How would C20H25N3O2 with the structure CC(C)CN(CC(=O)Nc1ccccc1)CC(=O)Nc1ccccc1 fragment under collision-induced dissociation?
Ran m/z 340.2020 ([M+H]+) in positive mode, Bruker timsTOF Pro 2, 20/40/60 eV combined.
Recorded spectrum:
340.202  0.08 C20H26N3O2+
219.150  1.00 C13H19N2O+
163.087  0.05 C9H11N2O+
106.065  0.78 C7H8N+
94.066  0.03 C6H8N+
86.097  0.21 C5H12N+
77.039  0.03 C6H5+
Ion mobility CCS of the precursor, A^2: 189.7
